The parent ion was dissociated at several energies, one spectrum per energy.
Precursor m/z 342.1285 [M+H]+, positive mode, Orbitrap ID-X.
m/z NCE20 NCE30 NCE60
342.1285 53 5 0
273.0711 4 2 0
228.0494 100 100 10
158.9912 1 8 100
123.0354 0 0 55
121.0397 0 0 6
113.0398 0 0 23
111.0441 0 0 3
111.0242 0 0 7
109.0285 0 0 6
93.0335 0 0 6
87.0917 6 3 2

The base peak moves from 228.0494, C10H11FNO2S+, at the lowest energy to 158.9912, C6H4FO2S+, at the highest.
Key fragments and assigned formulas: 228.0494 C10H11FNO2S+, 158.9912 C6H4FO2S+. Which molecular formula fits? C15H20FN3O3S. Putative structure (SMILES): O=C(C1CCCN1S(=O)(=O)c1ccccc1F)N1CCNCC1.
